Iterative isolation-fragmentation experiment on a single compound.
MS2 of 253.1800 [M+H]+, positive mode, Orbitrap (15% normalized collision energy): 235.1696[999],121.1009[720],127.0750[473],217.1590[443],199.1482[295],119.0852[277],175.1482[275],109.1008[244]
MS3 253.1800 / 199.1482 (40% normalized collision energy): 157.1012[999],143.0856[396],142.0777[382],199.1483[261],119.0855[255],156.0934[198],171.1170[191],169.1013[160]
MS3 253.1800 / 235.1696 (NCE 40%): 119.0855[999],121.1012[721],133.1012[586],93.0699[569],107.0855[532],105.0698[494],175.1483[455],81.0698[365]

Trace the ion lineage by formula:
C15H25O3+, minus H6O3 gives C15H19+
C15H25O3+, minus H2O gives C15H23O2+
1. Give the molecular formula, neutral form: C15H24O3
2. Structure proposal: C=C(C=CC(CCC(=O)O)C(C)C)CCC(C)=O
